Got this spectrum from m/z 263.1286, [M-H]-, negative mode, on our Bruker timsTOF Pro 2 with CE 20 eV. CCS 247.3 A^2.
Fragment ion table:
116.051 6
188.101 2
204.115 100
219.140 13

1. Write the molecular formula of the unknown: C15H20O4
2. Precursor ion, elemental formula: C15H19O4-
3. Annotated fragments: 219.140 C14H19O2-; 204.115 C13H16O2-
4. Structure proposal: COc1ccc(C2(C(=O)O)CCCCC2)cc1OC
